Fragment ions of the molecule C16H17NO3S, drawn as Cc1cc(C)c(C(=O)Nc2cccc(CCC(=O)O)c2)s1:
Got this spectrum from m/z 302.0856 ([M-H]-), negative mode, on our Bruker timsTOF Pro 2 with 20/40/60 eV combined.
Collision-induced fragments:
```text
70.996(0.037)
111.028(0.301)
118.066(0.026)
146.061(0.100)
190.051(0.590)
256.080(0.025)
258.096(0.043)
302.086(1.000)
```
Collision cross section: 173.6
